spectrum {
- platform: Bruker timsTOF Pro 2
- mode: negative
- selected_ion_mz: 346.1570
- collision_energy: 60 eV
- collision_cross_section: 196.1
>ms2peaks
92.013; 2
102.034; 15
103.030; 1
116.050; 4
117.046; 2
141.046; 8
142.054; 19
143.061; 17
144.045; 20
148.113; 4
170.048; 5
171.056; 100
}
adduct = [M-H]-
neutral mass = 347.1634
precursor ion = C21H20N3O2-
formula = C21H21N3O2
smiles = CCCCc1ccc(NC(=O)c2ccc(-c3ccccn3)[nH]c2=O)cc1
